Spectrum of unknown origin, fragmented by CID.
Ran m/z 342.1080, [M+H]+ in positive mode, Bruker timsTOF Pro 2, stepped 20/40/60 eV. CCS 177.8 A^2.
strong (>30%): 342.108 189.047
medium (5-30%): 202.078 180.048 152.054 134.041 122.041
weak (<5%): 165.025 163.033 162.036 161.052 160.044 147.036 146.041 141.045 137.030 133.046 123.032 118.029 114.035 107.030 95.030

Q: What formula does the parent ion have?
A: C18H17FN3OS+
Q: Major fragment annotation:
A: 202.078 C11H9FN3+; 180.048 C9H10NOS+; 161.052 C9H6FN2+
Q: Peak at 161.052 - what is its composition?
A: C9H6FN2+
Q: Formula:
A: C18H16FN3OS
Q: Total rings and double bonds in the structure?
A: 12
Q: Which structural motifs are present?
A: amide, thioether, benzene ring, pyrazole, aryl fluoride
Q: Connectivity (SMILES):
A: CSc1cccc(N(C)C(=O)c2cnn(-c3ccccc3F)c2)c1
Q: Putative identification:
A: 1-(2-fluorophenyl)-N-methyl-N-[3-(methylsulfanyl)phenyl]-1H-pyrazole-4-carboxamide
